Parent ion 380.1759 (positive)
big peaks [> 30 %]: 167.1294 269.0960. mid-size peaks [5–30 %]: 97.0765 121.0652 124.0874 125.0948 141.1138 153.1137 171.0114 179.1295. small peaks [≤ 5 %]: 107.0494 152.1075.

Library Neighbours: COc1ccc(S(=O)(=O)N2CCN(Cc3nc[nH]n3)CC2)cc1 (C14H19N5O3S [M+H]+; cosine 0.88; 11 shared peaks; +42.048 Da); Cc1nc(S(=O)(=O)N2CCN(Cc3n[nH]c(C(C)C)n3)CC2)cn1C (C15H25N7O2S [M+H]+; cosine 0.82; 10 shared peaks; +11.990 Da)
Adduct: [M+H]+
Formula: C17H25N5O3S
Fragments: 269.0960 C12H17N2O3S+, 167.1294 C8H15N4+, 97.0765 C5H9N2+
Name: 1-(4-methoxybenzenesulfonyl)-4-{[5-(propan-2-yl)-1H-1,2,4-triazol-3-yl]methyl}piperazine
Smiles: COc1ccc(S(=O)(=O)N2CCN(Cc3n[nH]c(C(C)C)n3)CC2)cc1
Instrument: Bruker timsTOF Pro 2
Collision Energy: 40 eV
Ccs: 193.3
